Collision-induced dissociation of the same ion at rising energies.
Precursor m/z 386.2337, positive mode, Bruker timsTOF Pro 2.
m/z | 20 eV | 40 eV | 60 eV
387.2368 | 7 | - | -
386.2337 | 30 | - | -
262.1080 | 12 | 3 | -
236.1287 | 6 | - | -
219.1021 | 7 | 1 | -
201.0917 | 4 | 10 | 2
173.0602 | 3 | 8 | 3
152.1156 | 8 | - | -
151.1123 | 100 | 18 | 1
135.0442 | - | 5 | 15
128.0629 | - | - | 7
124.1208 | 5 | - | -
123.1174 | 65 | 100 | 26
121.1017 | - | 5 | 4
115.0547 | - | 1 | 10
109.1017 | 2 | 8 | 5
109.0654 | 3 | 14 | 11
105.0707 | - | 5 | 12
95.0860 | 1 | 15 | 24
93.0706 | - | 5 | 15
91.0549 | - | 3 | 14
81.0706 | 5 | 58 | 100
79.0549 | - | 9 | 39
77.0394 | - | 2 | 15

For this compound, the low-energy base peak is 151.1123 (C10H15O+) and the high-energy base peak is 81.0706 (C6H9+).
Name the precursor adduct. [M+H]+
Main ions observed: 262.1080 C14H16NO4+, 201.0917 C13H13O2+, 151.1123 C10H15O+, 135.0442 C8H7O2+, 123.1174 C9H15+, 109.0654 C7H9O+, 105.0707 C8H9+, 95.0860 C7H11+
Determine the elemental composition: C23H31NO4
Give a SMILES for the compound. c1cc2c(cc1C1(CNC(=O)C3C(C=C(C)C)C3(C)C)CCOCC1)OCO2
